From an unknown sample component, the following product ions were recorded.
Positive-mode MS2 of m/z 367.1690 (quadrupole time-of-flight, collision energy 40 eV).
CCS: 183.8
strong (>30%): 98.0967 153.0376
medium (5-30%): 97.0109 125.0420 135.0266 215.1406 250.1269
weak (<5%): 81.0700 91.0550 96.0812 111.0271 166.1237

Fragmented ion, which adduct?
[M+H]+
Monoisotopic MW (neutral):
366.1613
Any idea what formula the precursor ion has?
C18H27N2O4S+
Can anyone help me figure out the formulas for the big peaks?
153.0376 C8H9OS+; 98.0967 C6H12N+; 97.0109 C5H5S+
m/z 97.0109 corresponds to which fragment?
C5H5S+
Assign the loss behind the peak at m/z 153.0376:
C10H18N2O3
MolecularFormula:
C18H26N2O4S
Equivalents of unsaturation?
7
Which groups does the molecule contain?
carboxylic acid, amide, thiophene
Q: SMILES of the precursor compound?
CC(=O)N(CC(=O)O)C1CCCN(C(=O)CCCc2cccs2)CC1
Substance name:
2-(N-{1-[4-(thiophen-2-yl)butanoyl]azepan-4-yl}acetamido)acetic acid
